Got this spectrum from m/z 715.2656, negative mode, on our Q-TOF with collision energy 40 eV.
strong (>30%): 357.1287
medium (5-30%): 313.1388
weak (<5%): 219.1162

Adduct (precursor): [2M-H]-
Predicted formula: C16H23FN2O4S
Exercise: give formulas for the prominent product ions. 357.1287 C16H22FN2O4S-; 313.1388 C15H22FN2O2S-; 219.1162 C9H19N2O2S-
Structure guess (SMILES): CC1(C)CCCN(CCNS(=O)(=O)c2cc(F)cc(C(=O)O)c2)C1
